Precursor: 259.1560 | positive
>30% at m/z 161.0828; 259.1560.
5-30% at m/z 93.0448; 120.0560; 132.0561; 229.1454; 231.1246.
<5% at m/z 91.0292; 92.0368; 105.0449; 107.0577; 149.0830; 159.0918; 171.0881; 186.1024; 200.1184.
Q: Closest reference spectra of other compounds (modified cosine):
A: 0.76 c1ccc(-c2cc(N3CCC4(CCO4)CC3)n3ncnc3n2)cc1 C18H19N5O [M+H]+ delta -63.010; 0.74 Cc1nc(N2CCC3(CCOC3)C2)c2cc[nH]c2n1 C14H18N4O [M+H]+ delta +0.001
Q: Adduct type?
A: [M+H]+
Q: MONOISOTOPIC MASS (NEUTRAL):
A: 258.1481
Q: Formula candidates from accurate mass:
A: C6H20ClFN8 (+1.5 ppm), C11H19FN4O2 (-1.9 ppm), C14H18N4O (+2.6 ppm), C13H23ClN2O (-4.5 ppm); 10 CHNOPSFCl formulas within 10 ppm
Q: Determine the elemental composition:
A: C14H18N4O
Q: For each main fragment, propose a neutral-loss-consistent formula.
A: 231.1246 C12H15N4O+, 229.1454 C13H17N4+, 161.0828 C8H9N4+, 132.0561 C7H6N3+, 120.0560 C6H6N3+
Q: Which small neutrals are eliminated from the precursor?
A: C2H4 (ethylene) to 231.1246; CH2O (formaldehyde) to 229.1454
Q: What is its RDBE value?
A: 8
Q: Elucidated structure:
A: Cc1nc(N2CCC3(CCO3)CC2)c2cc[nH]c2n1
Q: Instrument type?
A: Bruker timsTOF Pro 2
Q: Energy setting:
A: stepped 20/40/60 eV
Q: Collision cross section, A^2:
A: 160.0
